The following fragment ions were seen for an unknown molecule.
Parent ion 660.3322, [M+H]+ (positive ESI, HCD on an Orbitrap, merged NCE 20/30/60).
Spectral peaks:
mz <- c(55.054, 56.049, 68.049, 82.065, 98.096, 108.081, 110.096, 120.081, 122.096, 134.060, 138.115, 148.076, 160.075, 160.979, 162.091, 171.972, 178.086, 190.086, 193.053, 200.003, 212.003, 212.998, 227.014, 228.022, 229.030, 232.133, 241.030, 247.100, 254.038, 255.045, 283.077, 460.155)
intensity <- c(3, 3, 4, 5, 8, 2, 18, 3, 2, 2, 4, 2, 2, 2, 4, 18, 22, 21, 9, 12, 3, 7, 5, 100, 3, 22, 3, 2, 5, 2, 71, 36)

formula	C36H51Cl2N3O4
smiles	CCCCCCCCCCCC(=O)OCN1C(=O)CCc2ccc(OCCCCN3CCN(c4cccc(Cl)c4Cl)CC3)cc21
name	Aripiprazole lauroxil
